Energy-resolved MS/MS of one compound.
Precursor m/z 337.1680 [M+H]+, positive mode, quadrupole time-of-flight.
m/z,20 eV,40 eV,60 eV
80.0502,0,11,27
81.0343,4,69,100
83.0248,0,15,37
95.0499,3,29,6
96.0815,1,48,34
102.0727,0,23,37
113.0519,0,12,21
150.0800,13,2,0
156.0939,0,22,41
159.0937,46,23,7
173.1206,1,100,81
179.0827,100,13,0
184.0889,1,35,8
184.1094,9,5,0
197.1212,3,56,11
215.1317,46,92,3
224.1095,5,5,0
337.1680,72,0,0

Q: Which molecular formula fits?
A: C16H21FN4O3
Q: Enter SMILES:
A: Cc1nnc(N2CC(F)CC2CN(C)C(=O)CCc2ccco2)o1
